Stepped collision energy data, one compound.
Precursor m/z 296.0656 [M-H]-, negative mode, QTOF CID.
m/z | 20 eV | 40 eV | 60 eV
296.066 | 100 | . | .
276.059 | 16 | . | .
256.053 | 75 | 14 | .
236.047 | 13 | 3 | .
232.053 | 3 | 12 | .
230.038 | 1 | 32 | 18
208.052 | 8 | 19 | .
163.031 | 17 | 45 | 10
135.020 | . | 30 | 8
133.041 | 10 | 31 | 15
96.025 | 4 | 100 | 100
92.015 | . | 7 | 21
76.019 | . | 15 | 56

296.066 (C13H9F3N3O2-) rules the low-energy spectrum, and 96.025 (C5H3FN-) rules the high-energy one.
Give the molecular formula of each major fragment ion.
276.059 C13H8F2N3O2-; 256.053 C13H7FN3O2-; 236.047 C13H6N3O2-; 232.053 C11H7FN3O2-; 230.038 C11H5FN3O2-; 208.052 C12H6N3O-; 163.031 C8H4FN2O-; 135.020 C6H3N2O2-
Composition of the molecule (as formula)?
C13H10F3N3O2
Structure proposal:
O=C(Nc1cccc(OCC(F)F)n1)c1cncc(F)c1
